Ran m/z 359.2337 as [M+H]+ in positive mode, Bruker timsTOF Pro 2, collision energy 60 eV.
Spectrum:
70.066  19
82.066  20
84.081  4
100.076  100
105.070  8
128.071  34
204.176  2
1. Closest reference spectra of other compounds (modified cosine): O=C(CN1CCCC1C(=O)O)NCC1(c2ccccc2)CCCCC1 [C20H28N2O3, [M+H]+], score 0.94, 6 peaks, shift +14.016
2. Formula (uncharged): C21H30N2O3
3. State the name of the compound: (2R)-1-(2-{4-[2-(4-methylphenyl)ethyl]piperidin-1-yl}-2-oxoethyl)pyrrolidine-2-carboxylic acid
4. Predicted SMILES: Cc1ccc(CCC2CCN(C(=O)CN3CCCC3C(=O)O)CC2)cc1
